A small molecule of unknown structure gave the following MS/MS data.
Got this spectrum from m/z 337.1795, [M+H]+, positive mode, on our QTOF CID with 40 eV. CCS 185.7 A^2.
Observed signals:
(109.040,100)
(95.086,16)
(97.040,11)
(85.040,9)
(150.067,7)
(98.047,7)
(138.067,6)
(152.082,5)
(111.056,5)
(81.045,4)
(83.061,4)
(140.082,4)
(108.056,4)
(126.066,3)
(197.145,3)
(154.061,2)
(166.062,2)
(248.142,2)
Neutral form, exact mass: 336.1710. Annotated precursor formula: C15H22FN6O2+. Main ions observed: 109.040 C5H5N2O+, 97.040 C4H5N2O+, 95.086 C7H11+. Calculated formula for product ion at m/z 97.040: C4H5N2O+. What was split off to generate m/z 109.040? C10H17FN4O. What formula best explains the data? C15H21FN6O2. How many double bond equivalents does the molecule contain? 8. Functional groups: amide. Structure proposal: Cc1nnc(Cn2nnc(C(=O)NCC3CCC(F)CC3)c2C)o1.
